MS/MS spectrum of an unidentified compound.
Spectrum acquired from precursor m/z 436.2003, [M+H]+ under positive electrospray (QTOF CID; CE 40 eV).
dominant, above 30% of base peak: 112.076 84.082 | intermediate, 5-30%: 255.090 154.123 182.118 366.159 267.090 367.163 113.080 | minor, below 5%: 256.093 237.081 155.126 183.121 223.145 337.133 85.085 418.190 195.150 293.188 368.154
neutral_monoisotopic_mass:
435.1925
Elemental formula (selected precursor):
C22H31ClN3O4+
Top-ranked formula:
C22H30ClN3O4
Any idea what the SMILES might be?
CCCC(=O)N1CCCC(C(=O)N2CCC(C(=O)Nc3cc(Cl)ccc3O)CC2)C1
Compound:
1-(1-butanoylpiperidine-3-carbonyl)-N-(5-chloro-2-hydroxyphenyl)piperidine-4-carboxamide
